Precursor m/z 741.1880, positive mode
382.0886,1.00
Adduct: [2M+Na]+
Formula: C19H18FNO3S
Instrument: Bruker timsTOF Pro 2
Collision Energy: 40 eV
Ccs: 245.0
